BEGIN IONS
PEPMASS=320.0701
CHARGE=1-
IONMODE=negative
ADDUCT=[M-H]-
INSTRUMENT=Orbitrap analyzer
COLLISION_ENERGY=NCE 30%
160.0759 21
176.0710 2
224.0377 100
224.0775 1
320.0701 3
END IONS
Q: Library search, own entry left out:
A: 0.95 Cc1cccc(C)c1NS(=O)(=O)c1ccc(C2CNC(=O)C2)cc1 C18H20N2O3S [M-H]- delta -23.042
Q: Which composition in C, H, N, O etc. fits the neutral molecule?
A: C14H15N3O4S
Q: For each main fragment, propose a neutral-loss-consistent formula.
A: 224.0377 C10H10NO3S-; 160.0759 C10H10NO-
Q: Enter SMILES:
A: Cc1cc(NS(=O)(=O)c2ccc(NC(=O)C3CC3)cc2)no1
